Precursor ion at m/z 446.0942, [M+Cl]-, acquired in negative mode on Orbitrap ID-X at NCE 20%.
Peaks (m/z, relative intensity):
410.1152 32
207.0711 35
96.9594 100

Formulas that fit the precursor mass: C10H21ClF3N7O5 (+0.8 ppm), C21H21N3O4S (-1.2 ppm), C14H23F6N3S2 (+2.5 ppm), C19H20F3N3O2S (+4.8 ppm); 88 CHNOPSFCl formulas within 5 ppm. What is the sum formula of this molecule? C21H21N3O4S. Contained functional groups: amide; thioether; benzene ring. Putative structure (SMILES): CCCCC(=O)Nc1ccc(SCc2nnc(-c3ccc4c(c3)OCO4)o2)cc1. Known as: N-[4-({[5-(2H-1,3-BENZODIOXOL-5-YL)-1,3,4-OXADIAZOL-2-YL]METHYL}SULFANYL)PHENYL]PENTANAMIDE.
